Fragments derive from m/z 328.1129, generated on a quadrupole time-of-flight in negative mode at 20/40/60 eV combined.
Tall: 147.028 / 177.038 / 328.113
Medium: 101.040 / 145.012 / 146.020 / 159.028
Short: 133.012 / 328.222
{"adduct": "[M-H]-", "neutral_mass": "329.1198", "candidate_formulas": "C15H13F2N7 (+0.4 ppm), C17H19N3O2S (+1.2 ppm), C12H22F3N3S2 (-1.7 ppm), C11H25Cl2N5S (-1.8 ppm), C14H23ClF3NS (+3.0 ppm); 54 CHNOPSFCl formulas within 10 ppm", "formula": "C17H19N3O2S", "precursor_ion": "C17H18N3O2S-", "fragments": "177.038 C10H9OS-; 159.028 C10H7S-; 147.028 C9H7S-; 146.020 C9H6S-; 145.012 C9H5S-", "smiles": "COCc1c(C(=O)Nc2ccnn2C(C)C)sc2ccccc12"}
